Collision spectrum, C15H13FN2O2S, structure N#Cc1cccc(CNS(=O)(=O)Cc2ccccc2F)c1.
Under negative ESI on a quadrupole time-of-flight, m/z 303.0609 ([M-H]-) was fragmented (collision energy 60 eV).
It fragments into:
63.963 999
116.050 622
102.035 384
109.046 201
217.076 138
77.965 71
127.029 34
117.071 23
CCS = 168.2
